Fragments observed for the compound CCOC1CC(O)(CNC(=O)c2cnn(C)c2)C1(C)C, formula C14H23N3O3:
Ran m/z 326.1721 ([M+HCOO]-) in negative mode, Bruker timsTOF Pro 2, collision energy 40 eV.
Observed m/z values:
79.0566,7.3 / 94.0286,9.7 / 120.0577,9.6 / 137.0502,8.7 / 152.0721,13.6 / 164.0475,100.0
164.0550,16.8 / 165.0563,26.0
